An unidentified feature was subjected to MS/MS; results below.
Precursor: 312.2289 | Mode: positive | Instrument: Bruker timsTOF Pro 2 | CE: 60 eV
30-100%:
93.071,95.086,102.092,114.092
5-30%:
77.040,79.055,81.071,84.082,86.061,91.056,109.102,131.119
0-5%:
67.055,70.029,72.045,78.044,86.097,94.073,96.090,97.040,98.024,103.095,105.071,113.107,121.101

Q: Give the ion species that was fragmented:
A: [M+H]+
Q: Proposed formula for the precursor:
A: C16H30N3O3+
Q: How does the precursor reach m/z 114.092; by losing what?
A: C10H18N2O2
Q: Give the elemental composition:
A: C16H29N3O3
Q: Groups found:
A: amide; urea
Q: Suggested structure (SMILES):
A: N(C(=O)NCCC(=O)NCCC)C1CCCC12CCOCC2
